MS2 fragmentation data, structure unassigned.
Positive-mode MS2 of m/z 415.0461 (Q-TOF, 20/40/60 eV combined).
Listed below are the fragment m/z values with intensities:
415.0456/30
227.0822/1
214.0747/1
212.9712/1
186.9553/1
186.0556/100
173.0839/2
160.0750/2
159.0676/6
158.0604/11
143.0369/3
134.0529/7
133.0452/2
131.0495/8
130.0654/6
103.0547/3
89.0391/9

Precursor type [M+H]+; M(neutral) = 415.0461 - 1.0073 = 414.0388 Da.
The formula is C20H16BrFN2O2 (+2.2 ppm, RDBE 13).
Fragment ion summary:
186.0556 C11H8NO2+, loss of C9H9BrFN
159.0676 C10H9NO+, loss of C10H8BrFNO
158.0604 C10H8NO+, loss of C10H9BrFNO
134.0529 C9H7F+, loss of C11H10BrN2O2
130.0654 C9H8N+, loss of C11H9BrFNO2
103.0547 C8H7+, loss of C12H10BrFN2O2
89.0391 C7H5+, loss of C13H12BrFN2O2
So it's Cn1cc(C(=O)NC2CC2c2ccc(Br)c(F)c2)c2ccccc2c1=O, which fits C20H16BrFN2O2.
